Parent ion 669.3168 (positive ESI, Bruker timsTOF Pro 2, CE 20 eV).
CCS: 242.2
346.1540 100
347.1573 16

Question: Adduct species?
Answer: [2M+Na]+
Question: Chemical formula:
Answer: C19H21N3O2
